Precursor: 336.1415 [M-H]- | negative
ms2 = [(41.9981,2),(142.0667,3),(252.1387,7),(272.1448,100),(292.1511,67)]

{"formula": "C18H21F2NO3", "groups": "carboxylic acid, amide, benzene ring, pyrrolidine", "smiles": "C1CC(C(=O)O)(c2ccccc2)CN1C(=O)C1CCC(F)(F)CC1", "instrument": "Orbitrap ID-X", "collision_energy": "NCE 20"}
